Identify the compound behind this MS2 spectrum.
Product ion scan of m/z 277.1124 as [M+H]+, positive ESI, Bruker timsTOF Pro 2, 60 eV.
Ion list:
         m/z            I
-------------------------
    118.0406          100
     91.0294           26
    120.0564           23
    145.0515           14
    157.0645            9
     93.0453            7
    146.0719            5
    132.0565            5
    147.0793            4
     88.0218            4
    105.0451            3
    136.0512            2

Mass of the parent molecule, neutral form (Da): 276.1045. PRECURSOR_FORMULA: C13H17N4OS+. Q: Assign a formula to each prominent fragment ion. 145.0515 C7H5N4+; 120.0564 C6H6N3+; 118.0406 C6H4N3+; 88.0218 C3H6NS+. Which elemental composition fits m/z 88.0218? C3H6NS+. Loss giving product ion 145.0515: C6H12OS. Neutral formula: C13H16N4OS. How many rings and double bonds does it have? 8. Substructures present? amide; thioether; imidazole. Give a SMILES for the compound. CC1(C)CN(C(=O)c2nccn3ccnc23)CCS1.
